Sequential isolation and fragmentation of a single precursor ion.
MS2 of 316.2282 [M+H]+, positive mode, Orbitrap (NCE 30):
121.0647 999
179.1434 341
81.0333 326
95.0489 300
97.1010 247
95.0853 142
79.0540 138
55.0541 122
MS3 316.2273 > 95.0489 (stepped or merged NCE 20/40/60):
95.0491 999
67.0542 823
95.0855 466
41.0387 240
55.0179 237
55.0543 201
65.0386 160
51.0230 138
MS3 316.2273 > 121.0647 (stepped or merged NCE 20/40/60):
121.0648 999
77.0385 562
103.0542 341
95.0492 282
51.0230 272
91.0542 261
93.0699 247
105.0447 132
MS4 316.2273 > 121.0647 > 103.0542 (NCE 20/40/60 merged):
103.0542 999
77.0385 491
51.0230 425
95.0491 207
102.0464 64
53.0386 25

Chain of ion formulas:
C20H30NO2+ -(C14H23NO)-> C6H7O+
C20H30NO2+ -(C12H21NO)-> C8H9O+ -(H2O)-> C8H7+
1. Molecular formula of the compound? C20H29NO2
2. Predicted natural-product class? Alkaloids; Peptide alkaloids; Simple amide alkaloids
3. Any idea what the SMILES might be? CCCCCCCC=CC=CC(=O)NCCc1ccc(O)cc1
4. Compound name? (2E,4E)-N-[2-(4-hydroxyphenyl)ethyl]dodeca-2,4-dienamide
5. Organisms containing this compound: Anacyclus pyrethrum
